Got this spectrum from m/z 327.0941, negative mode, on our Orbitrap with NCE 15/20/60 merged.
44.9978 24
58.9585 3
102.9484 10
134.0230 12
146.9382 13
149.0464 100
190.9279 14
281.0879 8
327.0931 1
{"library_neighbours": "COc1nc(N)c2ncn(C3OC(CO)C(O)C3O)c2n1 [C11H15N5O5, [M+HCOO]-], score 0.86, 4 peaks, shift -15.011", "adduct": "[M+HCOO]-", "formula": "C11H14N4O5", "precursor_ion": "C12H15N4O7-", "class": "Nucleosides, nucleotides, and analogues / Purine nucleosides", "groups": "alcohol, imidazole, pyrimidine", "smiles": "OC1C(CO)OC(n2cnc3c(=O)n(C)cnc32)C1O", "name": "1-Methylinosine"}
